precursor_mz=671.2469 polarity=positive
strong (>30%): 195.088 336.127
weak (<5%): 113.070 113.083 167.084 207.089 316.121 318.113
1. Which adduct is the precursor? [2M+H]+
2. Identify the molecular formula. C15H15F2N5O2
3. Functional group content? amide, lactam, benzene ring, aryl fluoride
4. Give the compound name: 1-(3,5-difluorophenyl)-N-(1,5-dimethyl-1H-1,2,3-triazol-4-yl)-5-oxopyrrolidine-3-carboxamide
5. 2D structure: Cc1c(NC(=O)C2CC(=O)N(c3cc(F)cc(F)c3)C2)nnn1C
6. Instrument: Bruker timsTOF Pro 2
7. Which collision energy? 40 eV
8. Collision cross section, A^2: 228.8
